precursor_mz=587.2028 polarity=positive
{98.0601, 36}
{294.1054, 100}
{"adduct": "[2M+H]+", "formula": "C14H13F2N3O2", "fragments": "294.1054 C14H14F2N3O2+; 98.0601 C5H8NO+", "groups": "amide; lactam; nitrile; benzene ring; aryl fluoride", "smiles": "N#Cc1c(F)cc(CNC(=O)C2CCCC(=O)N2)cc1F", "instrument": "Bruker timsTOF Pro 2", "collision_energy": "stepped 20/40/60 eV", "ccs": "211.6"}
